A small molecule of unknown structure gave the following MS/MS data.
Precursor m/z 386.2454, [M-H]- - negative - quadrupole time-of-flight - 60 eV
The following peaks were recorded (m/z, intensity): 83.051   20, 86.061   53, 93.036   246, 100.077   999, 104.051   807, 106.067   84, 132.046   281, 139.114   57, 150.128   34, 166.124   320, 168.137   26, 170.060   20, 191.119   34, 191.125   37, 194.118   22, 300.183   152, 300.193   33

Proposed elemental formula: C22H33N3O3
Structure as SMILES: O=C(Nc1ccc(CN2CCOCC2)cc1)C1CCN(C(=O)C(C)(C)C)CC1
